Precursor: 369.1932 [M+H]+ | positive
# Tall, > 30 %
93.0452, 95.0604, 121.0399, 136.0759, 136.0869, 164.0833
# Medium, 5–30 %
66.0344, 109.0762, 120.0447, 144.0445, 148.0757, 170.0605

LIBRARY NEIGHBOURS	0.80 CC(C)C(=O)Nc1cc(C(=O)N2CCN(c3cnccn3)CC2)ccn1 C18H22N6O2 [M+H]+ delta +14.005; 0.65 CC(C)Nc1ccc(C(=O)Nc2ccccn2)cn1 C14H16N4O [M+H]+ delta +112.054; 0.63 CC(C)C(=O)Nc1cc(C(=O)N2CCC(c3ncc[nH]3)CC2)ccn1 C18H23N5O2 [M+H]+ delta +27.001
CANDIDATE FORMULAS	C10H25FN10O2S (-2.0 ppm), C20H24N4O3 (+2.9 ppm), C8H24F4N10S (+4.6 ppm), C12H28N6O5S (+4.7 ppm), C15H30F2N4S2 (-5.6 ppm); 56 CHNOPSFCl formulas within 10 ppm
FORMULA	C20H24N4O3
FRAGMENTS	164.0833 C8H10N3O+; 144.0445 C9H6NO+; 136.0869 C7H10N3+; 136.0759 C8H10NO+; 121.0399 C6H5N2O+; 95.0604 C5H7N2+; 93.0452 C5H5N2+; 66.0344 C4H4N+
GROUPS	amide; phenol; aniline nitrogen; benzene ring; pyridine; piperazine
SMILES	c1(N2CCN(C(=O)c3ccnc(NC(=O)C(C)C)c3)CC2)cccc(O)c1
INSTRUMENT	Bruker timsTOF Pro 2
COLLISION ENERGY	60 eV
CCS	188.6
